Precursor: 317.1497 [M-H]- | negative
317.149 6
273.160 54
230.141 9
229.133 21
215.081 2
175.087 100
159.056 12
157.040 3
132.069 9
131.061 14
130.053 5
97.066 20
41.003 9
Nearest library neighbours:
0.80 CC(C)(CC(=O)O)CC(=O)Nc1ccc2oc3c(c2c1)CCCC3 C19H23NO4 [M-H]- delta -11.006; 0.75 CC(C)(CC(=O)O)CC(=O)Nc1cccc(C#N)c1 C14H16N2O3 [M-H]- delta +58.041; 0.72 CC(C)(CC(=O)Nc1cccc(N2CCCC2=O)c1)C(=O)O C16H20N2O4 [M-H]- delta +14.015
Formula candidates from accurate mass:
C7H24Cl2N10 (+2.3 ppm), C17H22N2O4 (-3.1 ppm), C8H24FN6O4P (-3.4 ppm), C17H28ClFS (-4.6 ppm); 17 CHNOPSFCl formulas within 5 ppm
Which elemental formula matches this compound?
C17H22N2O4
Which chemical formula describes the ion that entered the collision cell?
C17H21N2O4-
Fragment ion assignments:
273.160 C16H21N2O2-, 229.133 C14H17N2O-, 175.087 C10H11N2O-
Assigned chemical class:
Indoles and derivatives
Identify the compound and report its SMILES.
O=C(C)N1CCc2cc(NC(=O)CC(C)(C)CC(=O)O)ccc21
Which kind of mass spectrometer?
Orbitrap ID-X, MSn scans merged into one pseudo-MS2
Which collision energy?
stepped or merged NCE 20/30/40/60
